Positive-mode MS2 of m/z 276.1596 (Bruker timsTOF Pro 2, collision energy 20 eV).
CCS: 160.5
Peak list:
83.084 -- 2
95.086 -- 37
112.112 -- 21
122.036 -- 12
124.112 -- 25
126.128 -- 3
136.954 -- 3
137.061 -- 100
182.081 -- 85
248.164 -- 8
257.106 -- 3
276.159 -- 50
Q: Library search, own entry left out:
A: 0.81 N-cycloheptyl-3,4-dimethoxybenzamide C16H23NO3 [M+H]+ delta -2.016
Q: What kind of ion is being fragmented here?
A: [M+H-H2O]+
Q: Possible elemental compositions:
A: C16H23NO4 (+0.6 ppm), C9H20F5N5 (-3.4 ppm), C9H20FN7O3 (+5.9 ppm), C14H20FN5O (-7.8 ppm); 14 CHNOPSFCl formulas within 10 ppm
Q: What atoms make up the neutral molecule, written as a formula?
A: C16H23NO4
Q: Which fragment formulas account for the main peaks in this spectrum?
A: 182.081 C9H12NO3+; 137.061 C8H9O2+; 124.112 C8H14N+; 112.112 C7H14N+; 95.086 C7H11+
Q: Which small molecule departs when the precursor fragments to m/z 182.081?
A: C7H10
Q: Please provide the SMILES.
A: COc1ccccc1OCC(=O)NC1CCCC1(C)CO
